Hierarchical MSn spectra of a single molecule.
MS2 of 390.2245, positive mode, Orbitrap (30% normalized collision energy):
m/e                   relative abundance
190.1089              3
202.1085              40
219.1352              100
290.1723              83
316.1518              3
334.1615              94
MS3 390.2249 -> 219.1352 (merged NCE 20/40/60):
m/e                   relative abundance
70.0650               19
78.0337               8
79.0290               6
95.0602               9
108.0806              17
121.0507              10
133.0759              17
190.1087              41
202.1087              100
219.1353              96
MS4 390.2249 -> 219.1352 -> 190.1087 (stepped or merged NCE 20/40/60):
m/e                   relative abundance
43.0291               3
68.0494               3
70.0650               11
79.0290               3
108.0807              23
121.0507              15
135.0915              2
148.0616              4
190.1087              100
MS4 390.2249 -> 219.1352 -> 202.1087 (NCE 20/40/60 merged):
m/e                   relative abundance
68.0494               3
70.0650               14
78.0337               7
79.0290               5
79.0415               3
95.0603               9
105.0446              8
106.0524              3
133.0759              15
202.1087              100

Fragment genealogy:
C18H28N7O3+ -(C8H13NO3)-> C10H15N6+ -(CH3N)-> C9H12N5+
C18H28N7O3+ -(C8H13NO3)-> C10H15N6+ -(H3N)-> C10H12N5+
adduct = [M+H]+
formula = C18H27N7O3
smiles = CC(NC(=O)OC(C)(C)C)C(=O)NCc1nnc2ccc(N3CCCC3)nn12
